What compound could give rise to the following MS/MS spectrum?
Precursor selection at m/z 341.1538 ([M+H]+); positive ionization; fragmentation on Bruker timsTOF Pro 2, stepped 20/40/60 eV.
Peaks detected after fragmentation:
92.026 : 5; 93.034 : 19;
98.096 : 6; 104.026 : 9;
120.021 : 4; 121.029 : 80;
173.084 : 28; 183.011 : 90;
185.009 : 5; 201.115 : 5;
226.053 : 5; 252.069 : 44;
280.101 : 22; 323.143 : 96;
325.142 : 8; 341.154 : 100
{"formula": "C16H24N2O4S", "smiles": "C(C)(C)(O)CN1CCN(C(=O)c2ccc(S(C)(=O)=O)cc2)CC1"}
